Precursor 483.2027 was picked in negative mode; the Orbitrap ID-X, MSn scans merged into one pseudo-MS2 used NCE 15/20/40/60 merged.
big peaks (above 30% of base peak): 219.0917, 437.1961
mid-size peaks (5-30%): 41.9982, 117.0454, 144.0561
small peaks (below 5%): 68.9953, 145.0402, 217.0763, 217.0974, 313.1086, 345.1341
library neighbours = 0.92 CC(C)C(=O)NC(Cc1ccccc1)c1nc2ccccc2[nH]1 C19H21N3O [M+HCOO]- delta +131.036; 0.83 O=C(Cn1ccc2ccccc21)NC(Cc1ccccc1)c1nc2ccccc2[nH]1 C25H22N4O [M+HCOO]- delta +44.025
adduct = [M+HCOO]-
neutral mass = 438.2056
formula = C27H26N4O2
diagnostic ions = 41.9982 = cyanate
smiles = COCCn1cc(C(=O)NC(Cc2ccccc2)c2nc3ccccc3[nH]2)c2ccccc21
